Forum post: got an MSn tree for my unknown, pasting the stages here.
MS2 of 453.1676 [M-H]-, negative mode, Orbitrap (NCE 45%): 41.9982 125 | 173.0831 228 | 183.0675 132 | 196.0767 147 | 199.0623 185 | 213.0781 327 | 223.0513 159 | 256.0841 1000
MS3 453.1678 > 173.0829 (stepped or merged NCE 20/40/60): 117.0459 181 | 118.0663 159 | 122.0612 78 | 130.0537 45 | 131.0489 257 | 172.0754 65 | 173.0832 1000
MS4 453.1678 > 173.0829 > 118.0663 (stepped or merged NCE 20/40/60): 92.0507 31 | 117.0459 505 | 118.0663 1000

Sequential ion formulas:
C25H21N6O3- -(C16H12N2O3)-> C9H9N4- -(CHN3)-> C8H8N-
FORMULA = C25H22N6O3
SMILES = Cc1nc(-c2ccc(NC(=O)CN3C(=O)NC(C)(c4ccc5ccccc5c4)C3=O)cc2)n[nH]1
